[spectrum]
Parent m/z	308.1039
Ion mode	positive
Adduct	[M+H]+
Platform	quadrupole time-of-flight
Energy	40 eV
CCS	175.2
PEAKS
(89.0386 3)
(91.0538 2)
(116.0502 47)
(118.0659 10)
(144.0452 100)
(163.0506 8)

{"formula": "C17H13N3O3", "groups": "amide, benzene ring, indole", "smiles": "Cn1c(=O)oc2cc(NC(=O)c3ccc4cc[nH]c4c3)ccc21"}
